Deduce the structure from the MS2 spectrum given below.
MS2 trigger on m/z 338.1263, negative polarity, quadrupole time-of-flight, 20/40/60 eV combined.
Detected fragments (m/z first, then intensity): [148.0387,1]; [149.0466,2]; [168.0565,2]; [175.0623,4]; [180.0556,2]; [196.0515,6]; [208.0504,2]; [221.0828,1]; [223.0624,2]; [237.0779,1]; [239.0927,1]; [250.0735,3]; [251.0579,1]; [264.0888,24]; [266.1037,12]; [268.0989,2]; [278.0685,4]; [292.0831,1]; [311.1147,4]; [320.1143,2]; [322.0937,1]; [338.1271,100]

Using [M-H]-, the arithmetic 338.1263 + 1.0073 gives 339.1336 Da for M.
My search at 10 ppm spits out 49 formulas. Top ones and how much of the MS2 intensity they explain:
C9H19ClFN9O2 +0.4 ppm, 90%
C17H17N5O3 +1.3 ppm, 100%
C11H18N9O2P +4.3 ppm, 100%
C15H14FN9 -6.0 ppm, 90%
C17H17F4N3 -6.7 ppm, 88%
Result: C17H17N5O3 (+1.3 ppm, RDBE 12). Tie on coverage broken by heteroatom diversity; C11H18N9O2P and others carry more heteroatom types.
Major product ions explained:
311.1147 C16H15N4O3-, loss of hydrogen cyanide (CHN)
278.0685 C14H8N5O2-, loss of C3H8O
266.1037 C14H12N5O-, loss of C3H4O2
264.0888 C14H10N5O-, loss of C3H6O2 (methyl acetate or propionic acid)
250.0735 C13H8N5O-, loss of C4H8O2
The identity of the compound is o1nc(C)c2c(Nc3cccc4c3CCN4C(=O)COC)ncnc12, formula C17H17N5O3.
